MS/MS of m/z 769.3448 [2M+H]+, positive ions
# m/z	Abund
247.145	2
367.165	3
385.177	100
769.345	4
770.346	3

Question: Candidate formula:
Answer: C21H24N2O5
Question: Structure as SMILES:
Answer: Cc1oc(CN(C)C(=O)C2CC(=O)N(CCc3ccccc3)C2)cc1C(=O)O
Question: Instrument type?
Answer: Bruker timsTOF Pro 2
Question: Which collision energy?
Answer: 20 eV
Question: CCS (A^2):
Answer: 264.3
